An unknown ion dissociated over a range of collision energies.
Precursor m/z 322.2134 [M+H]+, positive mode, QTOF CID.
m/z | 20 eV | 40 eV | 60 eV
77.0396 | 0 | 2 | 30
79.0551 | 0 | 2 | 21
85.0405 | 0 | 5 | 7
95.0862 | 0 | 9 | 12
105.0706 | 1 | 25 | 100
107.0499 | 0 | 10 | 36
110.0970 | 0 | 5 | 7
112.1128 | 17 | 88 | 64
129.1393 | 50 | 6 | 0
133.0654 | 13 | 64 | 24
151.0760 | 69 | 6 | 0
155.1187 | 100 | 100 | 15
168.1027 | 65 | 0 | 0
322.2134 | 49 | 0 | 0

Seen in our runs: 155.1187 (C8H15N2O+) tops the low-energy scan, 105.0706 (C8H9+) tops the high-energy scan.
{"fragments": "168.1027 C9H14NO2+, 155.1187 C8H15N2O+, 151.0760 C9H11O2+, 133.0654 C9H9O+, 129.1393 C7H17N2+, 112.1128 C7H14N+, 107.0499 C7H7O+, 105.0706 C8H9+", "formula": "C17H27N3O3", "smiles": "O=C(NCc1ccccc1OCCO)NCC1CCCCCN1"}
